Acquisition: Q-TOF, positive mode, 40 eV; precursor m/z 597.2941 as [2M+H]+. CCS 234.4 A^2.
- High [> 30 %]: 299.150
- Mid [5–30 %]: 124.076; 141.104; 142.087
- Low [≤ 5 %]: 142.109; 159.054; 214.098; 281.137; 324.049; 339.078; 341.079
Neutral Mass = 298.1430
Formula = C16H18N4O2
Fragments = 299.150 C16H19N4O2+, 214.098 C12H12N3O+, 159.054 C9H7N2O+, 141.104 C7H13N2O+, 124.076 C7H10NO+
Groups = amide; lactam; benzene ring; pyrazole
Name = 1-{1-[2-(1H-indazol-6-yl)acetyl]azetidin-3-yl}pyrrolidin-2-one
Smiles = C1(N2CCCC2=O)CN(C(=O)Cc2ccc3cn[nH]c3c2)C1
